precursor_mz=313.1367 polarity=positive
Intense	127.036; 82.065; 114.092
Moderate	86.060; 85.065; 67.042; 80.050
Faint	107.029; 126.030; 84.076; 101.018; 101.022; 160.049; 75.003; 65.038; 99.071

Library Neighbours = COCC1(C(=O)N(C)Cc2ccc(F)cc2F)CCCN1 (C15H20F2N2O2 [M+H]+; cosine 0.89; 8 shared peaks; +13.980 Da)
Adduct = [M+H]+
Formula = C15H18F2N2O3
Fragments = 127.036 C7H5F2+, 114.092 C6H12NO+, 82.065 C5H8N+
Smiles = COCC1(C(N)=O)CCCN1C(=O)Cc1ccc(F)cc1F
Instrument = Bruker timsTOF Pro 2
Collision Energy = 60 eV
Ccs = 240.3
